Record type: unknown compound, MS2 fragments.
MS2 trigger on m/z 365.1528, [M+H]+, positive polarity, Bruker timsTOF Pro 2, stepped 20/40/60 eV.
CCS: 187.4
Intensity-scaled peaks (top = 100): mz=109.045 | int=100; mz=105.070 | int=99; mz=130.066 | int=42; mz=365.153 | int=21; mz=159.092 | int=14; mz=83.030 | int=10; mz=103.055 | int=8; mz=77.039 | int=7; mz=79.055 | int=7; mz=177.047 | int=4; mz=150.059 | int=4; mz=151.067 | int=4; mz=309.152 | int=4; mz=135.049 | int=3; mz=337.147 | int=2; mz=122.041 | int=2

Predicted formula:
C19H17FN6O
What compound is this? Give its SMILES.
Cc1ccc(Cc2nnn(Cc3nc(Cc4cccc(F)c4)no3)n2)cc1
